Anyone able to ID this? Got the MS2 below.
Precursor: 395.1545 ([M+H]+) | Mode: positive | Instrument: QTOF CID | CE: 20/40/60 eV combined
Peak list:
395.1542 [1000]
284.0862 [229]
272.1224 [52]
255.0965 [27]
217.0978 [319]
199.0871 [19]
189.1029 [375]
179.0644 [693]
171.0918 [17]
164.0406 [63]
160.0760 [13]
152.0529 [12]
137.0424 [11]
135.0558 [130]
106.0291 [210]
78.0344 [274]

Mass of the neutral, [M+H]+ basis: 395.1545 - 1.0073 = 394.1472 Da
How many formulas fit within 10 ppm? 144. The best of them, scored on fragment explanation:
C14H22N10S2 +0.5 ppm, 100%
C21H22N4O2S +2.2 ppm, 100%
C13H18N10O5 +2.7 ppm, 100%
Fragment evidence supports C21H22N4O2S and C14H22N10S2 equally; accepted formula C21H22N4O2S at +2.2 ppm with RDBE 13.
MS2 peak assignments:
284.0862 C15H14N3OS+, loss of C6H9NO
217.0978 C12H13N2O2+, loss of C9H10N2S
189.1029 C11H13N2O+, loss of C10H10N2OS
179.0644 C9H11N2S+, loss of C12H12N2O2
135.0558 C7H7N2O+, loss of C14H16N2OS
106.0291 C6H4NO+, loss of C15H19N3OS
78.0344 C5H4N+, loss of C16H19N3O2S
Proposed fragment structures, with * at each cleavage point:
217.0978 *C(=O)C1CCN(C(=O)c2ccccn2)CC1
189.1029 *C1CCN(C(=O)c2ccccn2)CC1
179.0644 *Nc1nc2c(C)cc(C)cc2s1
106.0291 *C(=O)c1ccccn1
Solution: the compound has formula C21H22N4O2S and SMILES C(=O)(Nc1nc2c(C)cc(C)cc2s1)C1CCN(C(=O)c2ccccn2)CC1.
